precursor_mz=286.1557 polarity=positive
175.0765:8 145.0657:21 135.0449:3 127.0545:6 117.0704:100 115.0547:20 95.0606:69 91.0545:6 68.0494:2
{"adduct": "[M+H]+", "neutral_mass": "285.1477", "candidate_formulas": "C11H22F3N3S (-0.8 ppm), C16H19N3O2 (+2.4 ppm), C11H20ClN7 (+5.4 ppm), C8H24ClN7S (-6.4 ppm); 20 CHNOPSFCl formulas within 10 ppm", "formula": "C16H19N3O2", "fragments": "145.0657 C10H9O+, 117.0704 C9H9+, 95.0606 C5H7N2+", "smiles": "Cc1c[nH]nc1CN1CCCC1c1ccc2c(c1)OCO2", "instrument": "Bruker timsTOF Pro 2", "collision_energy": "40 eV", "ccs": "166.2"}
